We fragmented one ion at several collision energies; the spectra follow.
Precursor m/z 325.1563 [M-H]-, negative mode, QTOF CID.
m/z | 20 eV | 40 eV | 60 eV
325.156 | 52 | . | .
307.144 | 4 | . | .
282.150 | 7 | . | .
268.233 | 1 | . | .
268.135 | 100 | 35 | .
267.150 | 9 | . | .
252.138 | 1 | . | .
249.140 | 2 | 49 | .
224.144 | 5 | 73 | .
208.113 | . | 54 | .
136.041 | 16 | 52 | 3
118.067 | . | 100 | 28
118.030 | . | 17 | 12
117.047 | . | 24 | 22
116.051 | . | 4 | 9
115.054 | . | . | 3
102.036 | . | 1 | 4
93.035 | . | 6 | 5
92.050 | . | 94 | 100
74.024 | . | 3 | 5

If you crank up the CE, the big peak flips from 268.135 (C17H18NO2-) to 92.050 (C6H6N-).
Q: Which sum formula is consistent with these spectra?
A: C19H22N2O3
Q: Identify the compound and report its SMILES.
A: c1(C(N)=O)ccccc1OCC(=O)NC(C)CCc1ccccc1
Q: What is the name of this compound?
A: 2-{[(4-phenylbutan-2-yl)carbamoyl]methoxy}benzamide
